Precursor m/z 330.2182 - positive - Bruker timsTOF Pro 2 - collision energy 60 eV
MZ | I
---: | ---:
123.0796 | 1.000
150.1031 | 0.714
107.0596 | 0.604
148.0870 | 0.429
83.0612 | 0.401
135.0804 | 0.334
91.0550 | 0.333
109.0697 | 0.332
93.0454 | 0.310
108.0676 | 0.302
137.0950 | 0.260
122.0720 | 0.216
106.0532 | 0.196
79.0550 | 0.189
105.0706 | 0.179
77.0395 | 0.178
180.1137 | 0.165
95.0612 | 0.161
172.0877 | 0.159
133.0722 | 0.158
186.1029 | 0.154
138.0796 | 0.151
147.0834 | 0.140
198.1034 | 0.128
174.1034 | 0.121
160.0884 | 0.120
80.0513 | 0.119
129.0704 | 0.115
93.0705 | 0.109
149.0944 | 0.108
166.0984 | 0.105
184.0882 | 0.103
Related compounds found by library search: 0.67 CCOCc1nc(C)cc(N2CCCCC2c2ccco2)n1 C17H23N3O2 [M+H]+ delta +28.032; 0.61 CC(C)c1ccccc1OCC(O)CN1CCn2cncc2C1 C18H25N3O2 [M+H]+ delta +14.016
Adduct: [M+H]+
Best-fit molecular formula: C19H27N3O2
Any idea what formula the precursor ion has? C19H28N3O2+
Putative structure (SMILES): CCc1ccc(C2CC(C)CCN2c2cc(C)nc(COC)n2)o1
